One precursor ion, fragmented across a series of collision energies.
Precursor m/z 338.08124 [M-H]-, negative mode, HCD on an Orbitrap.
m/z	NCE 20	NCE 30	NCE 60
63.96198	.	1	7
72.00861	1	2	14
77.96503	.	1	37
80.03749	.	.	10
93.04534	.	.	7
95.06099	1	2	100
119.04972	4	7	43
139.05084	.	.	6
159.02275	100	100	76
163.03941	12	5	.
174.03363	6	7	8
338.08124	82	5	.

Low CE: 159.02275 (C5H7N2O2S-) most intense. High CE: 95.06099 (C5H7N2-) most intense.
Peak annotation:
163.03941 C9H7O3-; 159.02275 C5H7N2O2S-; 119.04972 C8H7O-; 95.06099 C5H7N2-; 77.96503 NO2S-; 72.00861 C2H2NO2-
Composition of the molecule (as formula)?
C14H17N3O5S
Report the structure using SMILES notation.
Cc1c(S(=O)(=O)NC(Cc2ccc(O)cc2)C(=O)O)cnn1C
